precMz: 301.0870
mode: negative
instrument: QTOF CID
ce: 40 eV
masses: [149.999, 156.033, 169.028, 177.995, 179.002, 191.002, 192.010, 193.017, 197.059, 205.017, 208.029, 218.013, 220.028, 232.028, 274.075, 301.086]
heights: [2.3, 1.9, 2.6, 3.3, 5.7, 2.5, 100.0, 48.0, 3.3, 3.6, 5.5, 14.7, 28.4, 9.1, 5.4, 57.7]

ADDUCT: [M-H]-
FORMULA: C15H15ClN4O
SMILES: N#CC1CCN(Cc2nc3ccc(Cl)cc3c(=O)[nH]2)CC1
